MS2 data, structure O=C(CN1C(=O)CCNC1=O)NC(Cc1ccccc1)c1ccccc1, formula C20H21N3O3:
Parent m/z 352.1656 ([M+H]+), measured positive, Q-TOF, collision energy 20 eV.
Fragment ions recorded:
major (above 30% of base peak): 181.1020 [C14H13+] 155.0458 [C6H7N2O3+] 172.0726 [C6H10N3O3+]
moderate (5-30%): 127.0505 [C5H7N2O2+]
CCS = 182.0
